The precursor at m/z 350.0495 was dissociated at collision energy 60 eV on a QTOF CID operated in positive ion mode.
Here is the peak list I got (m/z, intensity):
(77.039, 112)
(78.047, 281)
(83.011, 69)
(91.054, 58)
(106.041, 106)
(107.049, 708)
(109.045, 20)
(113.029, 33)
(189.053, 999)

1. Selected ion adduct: [M+H]+
2. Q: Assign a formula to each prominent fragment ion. 189.053 C9H8F3O+; 107.049 C7H7O+; 78.047 C6H6+
3. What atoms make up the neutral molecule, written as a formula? C14H14F3NO2S2
4. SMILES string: Cc1nc(CS(=O)Cc2ccc(OCC(F)(F)F)cc2)cs1
